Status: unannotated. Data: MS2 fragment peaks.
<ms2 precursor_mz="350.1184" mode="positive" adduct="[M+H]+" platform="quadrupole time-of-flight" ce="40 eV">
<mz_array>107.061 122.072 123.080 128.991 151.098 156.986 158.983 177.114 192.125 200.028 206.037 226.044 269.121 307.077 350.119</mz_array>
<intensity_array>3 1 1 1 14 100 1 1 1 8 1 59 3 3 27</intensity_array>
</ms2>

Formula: C16H17ClFN5O
Smiles: c1(F)cccc(Cl)c1C(=O)N1CCN(c2cc(NC)ncn2)CC1
